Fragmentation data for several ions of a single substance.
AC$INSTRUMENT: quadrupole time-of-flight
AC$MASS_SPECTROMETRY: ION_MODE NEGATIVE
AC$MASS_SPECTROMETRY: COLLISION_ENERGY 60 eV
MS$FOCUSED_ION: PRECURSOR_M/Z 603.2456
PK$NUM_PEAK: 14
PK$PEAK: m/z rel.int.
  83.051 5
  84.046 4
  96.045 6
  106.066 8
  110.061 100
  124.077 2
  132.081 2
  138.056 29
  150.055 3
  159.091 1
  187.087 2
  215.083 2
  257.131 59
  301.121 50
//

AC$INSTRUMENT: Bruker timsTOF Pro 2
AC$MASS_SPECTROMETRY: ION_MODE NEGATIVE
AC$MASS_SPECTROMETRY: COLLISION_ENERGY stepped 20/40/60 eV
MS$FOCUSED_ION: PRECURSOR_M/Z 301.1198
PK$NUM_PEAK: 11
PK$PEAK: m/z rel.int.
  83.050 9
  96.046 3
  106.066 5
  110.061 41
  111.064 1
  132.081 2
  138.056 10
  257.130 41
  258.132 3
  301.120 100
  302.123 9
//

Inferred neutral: 302.1264 from 603.2456 as [2M-H]-, 302.1271 from 301.1198 as [M-H]-
- Which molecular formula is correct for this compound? C16H18N2O4
- Fragmentation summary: from the [M-H]- precursor, 257.130 C15H17N2O2-; 138.056 C7H8NO2-; 110.061 C6H8NO-; 106.066 C7H8N-; 83.050 C5H7O-
- Write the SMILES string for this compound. Cc1ccc(N2CCC(NC(=O)C3CC3C(=O)O)C2=O)cc1
